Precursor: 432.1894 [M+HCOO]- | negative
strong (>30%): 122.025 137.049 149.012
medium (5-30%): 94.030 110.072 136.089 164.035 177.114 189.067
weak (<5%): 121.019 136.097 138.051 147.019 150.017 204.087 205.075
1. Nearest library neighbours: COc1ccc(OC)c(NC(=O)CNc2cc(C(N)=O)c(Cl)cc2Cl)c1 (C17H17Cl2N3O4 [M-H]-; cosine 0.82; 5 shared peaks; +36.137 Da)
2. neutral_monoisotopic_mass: 387.1907
3. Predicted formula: C19H25N5O4
4. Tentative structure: COc1ccc(NC(=O)NC2CCCN(c3cc(C)nn3C)C2=O)cc1OC
5. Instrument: Bruker timsTOF Pro 2
6. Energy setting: 60 eV
7. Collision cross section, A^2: 212.4
